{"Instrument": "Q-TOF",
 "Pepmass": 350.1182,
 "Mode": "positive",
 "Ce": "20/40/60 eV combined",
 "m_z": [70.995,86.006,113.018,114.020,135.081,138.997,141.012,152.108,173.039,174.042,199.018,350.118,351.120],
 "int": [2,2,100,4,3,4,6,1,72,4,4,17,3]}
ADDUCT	[M+H]+
NEUTRAL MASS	349.1096
PRECURSOR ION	C16H20N3O4S+
FRAGMENTS	141.012 C5H5N2OS+; 138.997 C5H3N2OS+; 113.018 C4H5N2S+
FORMULA	C16H19N3O4S
RDBE	9
GROUPS	ester; methoxy; urea; benzene ring; thiazole
SMILES	c1(NC(=O)NCCc2ccc(OC)cc2)nc(CC(=O)OC)cs1
